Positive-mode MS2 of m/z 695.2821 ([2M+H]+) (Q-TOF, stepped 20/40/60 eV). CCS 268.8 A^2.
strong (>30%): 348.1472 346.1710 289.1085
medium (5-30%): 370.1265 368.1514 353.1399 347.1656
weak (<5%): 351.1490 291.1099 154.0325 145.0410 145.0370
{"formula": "C19H17N5O2", "fragments": "348.1472 C19H18N5O2+, 289.1085 C17H13N4O+", "smiles": "CNC(=O)Cn1ccc2ccc(NC(=O)c3cccc4[nH]ncc34)cc21"}
